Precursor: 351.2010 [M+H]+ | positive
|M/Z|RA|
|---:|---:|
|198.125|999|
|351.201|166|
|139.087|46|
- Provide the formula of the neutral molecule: C15H25F3N4O2
- Which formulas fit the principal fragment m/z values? 198.125 C9H16N3O2+
- Structure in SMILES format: C(=O)(CN1CCC(NC(=O)N2CCCC(C(F)(F)F)C2)CC1)NC
- Compound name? N-{1-[(methylcarbamoyl)methyl]piperidin-4-yl}-3-(trifluoromethyl)piperidine-1-carboxamide
- Which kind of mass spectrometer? Bruker timsTOF Pro 2
- Collision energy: 20 eV
- CCS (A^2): 179.8
